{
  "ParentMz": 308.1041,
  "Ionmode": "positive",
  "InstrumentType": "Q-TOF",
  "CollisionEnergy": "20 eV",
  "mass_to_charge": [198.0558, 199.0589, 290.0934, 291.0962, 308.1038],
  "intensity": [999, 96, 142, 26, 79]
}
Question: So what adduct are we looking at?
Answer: [M+H]+
Question: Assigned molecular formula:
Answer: C17H13N3O3
Question: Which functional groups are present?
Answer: amide, benzene ring, pyridine
Question: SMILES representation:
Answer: O=C(Nc1cnccc1O)c1ccc(Oc2cccnc2)cc1
